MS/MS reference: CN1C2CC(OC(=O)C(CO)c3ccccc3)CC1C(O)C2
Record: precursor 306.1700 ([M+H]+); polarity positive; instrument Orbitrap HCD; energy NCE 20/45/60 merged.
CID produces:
{"data": [[44.0493, 4, "C2H6N+"], [58.0648, 10, "C3H8N+"], [79.0538, 11, "C6H7+"], [81.0695, 8, "C6H9+"], [82.0647, 7, "C5H8N+"], [83.0487, 4, "C5H7O+"], [91.0538, 19, "C7H7+"], [94.0648, 5, "C6H8N+"], [97.0882, 4, "C6H11N+"], [103.0538, 13, "C8H7+"], [109.0644, 4, "C7H9O+"], [121.0644, 7, "C8H9O+"], [122.0961, 17, "C8H12N+"], [140.1066, 88, "C8H14NO+"], [158.1172, 4, "C8H16NO2+"], [306.1697, 100, "C17H24NO4+"]]}
